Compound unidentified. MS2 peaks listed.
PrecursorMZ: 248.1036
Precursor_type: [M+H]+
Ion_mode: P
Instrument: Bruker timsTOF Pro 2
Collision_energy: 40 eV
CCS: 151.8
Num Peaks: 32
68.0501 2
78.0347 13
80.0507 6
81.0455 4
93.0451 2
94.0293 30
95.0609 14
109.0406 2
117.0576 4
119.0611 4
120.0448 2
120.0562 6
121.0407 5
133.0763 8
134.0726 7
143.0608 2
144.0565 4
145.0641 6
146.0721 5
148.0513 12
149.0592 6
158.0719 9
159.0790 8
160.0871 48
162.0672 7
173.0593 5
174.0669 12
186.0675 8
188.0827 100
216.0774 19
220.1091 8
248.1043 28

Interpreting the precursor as [M+H]+ gives M = 248.1036 - 1.0073, i.e. 247.0963 Da.
My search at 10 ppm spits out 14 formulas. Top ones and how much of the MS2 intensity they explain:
C12H13N3O3 +2.6 ppm, 98%
C7H14ClN7O +6.0 ppm, 64%
C7H13F4N3O2 +7.8 ppm, 50%
For C12H13N3O3, m/z 160.0871 corresponds to C9H10N3+; C7H14ClN7O offers no such fragment.
C12H13N3O3 is favoured by the fragmentation data (+2.6 ppm; RDBE 8).
Annotated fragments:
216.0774 C11H10N3O2+, loss of methanol (CH4O)
188.0827 C10H10N3O+, loss of C2H4O2
174.0669 C9H8N3O+, loss of C3H6O2
160.0871 C9H10N3+, loss of C3H4O3
148.0513 C7H6N3O+, loss of C5H8O2
Match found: C12H13N3O3 / COC(=O)C1CCc2nnc(-c3ccoc3)n2C1
